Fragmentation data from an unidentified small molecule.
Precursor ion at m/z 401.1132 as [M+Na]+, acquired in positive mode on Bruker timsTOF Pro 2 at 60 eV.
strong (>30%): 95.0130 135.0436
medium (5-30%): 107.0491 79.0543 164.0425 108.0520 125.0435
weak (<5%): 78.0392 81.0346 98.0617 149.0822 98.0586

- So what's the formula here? C18H22N2O5S
- Please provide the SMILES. CS(=O)(=O)c1cccc(NC(=O)CCN2C(=O)C3CCCCC3C2=O)c1
